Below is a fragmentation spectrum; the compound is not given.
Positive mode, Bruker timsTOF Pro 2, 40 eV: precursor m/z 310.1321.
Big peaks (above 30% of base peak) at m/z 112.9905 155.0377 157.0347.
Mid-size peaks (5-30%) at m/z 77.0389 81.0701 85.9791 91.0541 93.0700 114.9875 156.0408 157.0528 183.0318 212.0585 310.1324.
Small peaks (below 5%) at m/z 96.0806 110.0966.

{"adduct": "[M+H]+", "formula": "C15H20ClN3O2", "groups": "amide; pyrrolidine; pyrimidine; aryl chloride", "name": "7-[5-chloro-2-(propan-2-yl)pyrimidine-4-carbonyl]-2-oxa-7-azaspiro[4.4]nonane", "smiles": "CC(C)c1ncc(Cl)c(C(=O)N2CCC3(CCOC3)C2)n1"}
